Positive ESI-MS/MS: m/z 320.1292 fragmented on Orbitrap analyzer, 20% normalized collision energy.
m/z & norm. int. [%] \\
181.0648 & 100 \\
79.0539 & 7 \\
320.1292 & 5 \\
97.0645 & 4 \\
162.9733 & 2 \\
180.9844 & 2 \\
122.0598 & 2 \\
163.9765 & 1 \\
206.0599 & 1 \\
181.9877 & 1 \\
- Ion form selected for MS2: [M+H-H2O]+
- State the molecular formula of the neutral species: C20H19NO4
- Give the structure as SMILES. O=C(O)c1ccccc1-c1ccccc1C(=O)NC1CC2CCC1O2
